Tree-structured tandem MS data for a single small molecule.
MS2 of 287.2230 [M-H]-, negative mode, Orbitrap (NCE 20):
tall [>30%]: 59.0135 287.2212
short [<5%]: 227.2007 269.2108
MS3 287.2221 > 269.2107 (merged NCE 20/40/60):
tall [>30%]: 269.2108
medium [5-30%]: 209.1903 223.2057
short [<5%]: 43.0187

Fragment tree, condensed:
C16H31O4- -(H2O)-> C16H29O3-
{"formula": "C16H32O4", "class": "Lipids and lipid-like molecules > Fatty Acyls > Fatty acids and conjugates", "smiles": "CC(O)CCCCCCCCCCCC(O)CC(=O)O", "name": "3,15-dihydroxyhexadecanoic acid"}
